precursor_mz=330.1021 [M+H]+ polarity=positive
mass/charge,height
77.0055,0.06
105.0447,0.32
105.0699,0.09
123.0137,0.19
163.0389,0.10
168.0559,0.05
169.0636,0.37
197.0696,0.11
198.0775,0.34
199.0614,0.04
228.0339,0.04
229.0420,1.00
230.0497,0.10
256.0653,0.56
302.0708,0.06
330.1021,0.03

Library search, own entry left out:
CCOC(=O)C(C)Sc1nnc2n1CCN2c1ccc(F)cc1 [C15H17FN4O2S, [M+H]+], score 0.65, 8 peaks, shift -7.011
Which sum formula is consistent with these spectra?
C15H15N5O2S
Unsaturation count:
11
What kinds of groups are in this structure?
ester; thioether; pyridine
Which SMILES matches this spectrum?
CCOC(=O)C(C)Sc1ccc2nnc(-c3cccnc3)n2n1
Instrument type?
Orbitrap ID-X
Collision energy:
NCE 45
